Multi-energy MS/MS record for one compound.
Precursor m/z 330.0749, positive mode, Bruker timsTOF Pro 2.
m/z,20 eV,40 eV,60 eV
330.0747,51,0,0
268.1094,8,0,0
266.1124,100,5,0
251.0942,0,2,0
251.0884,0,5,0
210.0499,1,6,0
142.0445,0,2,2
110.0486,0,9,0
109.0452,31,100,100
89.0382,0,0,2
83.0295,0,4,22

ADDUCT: [M+H]+
FRAGMENTS: 109.0452 C7H6F+
FORMULA: C13H16FN3O2S2
SMILES: CC(C)(C)c1nnc(NS(=O)(=O)Cc2cccc(F)c2)s1
NAME: N-(5-tert-butyl-1,3,4-thiadiazol-2-yl)-1-(3-fluorophenyl)methanesulfonamide
